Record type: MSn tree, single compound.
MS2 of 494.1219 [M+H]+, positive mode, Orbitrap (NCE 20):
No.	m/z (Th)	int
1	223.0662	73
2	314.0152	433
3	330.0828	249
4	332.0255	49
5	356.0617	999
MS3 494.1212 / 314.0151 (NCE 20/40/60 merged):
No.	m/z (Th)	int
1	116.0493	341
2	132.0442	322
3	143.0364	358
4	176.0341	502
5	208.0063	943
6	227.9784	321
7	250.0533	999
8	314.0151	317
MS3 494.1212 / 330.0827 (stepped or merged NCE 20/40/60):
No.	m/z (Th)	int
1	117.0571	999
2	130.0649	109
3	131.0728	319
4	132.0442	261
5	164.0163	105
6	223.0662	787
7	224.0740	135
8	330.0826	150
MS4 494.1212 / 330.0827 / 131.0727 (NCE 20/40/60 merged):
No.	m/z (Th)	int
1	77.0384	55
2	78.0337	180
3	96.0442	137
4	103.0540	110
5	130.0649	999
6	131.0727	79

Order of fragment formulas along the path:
C22H25FN3O5S2+, minus C10H13FN2 gives C12H12NO5S2+
C22H25FN3O5S2+, minus C8H5FN2O gives C14H20NO4S2+
- Write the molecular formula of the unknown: C22H24FN3O5S2
- Annotated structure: CCCS(=O)(=O)c1c(S(=O)(=O)CCC)c2ccccn2c1C(=O)NN=Cc1cccc(F)c1
